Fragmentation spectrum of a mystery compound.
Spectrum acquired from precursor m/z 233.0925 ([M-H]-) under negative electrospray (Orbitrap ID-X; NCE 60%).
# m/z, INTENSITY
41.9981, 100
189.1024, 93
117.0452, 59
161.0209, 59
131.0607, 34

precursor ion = C12H13N2O3-
formula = C12H14N2O3
groups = carboxylic acid, lactam, aniline nitrogen, benzene ring
smiles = CC1Nc2ccc(C(=O)O)cc2NC(=O)C1C
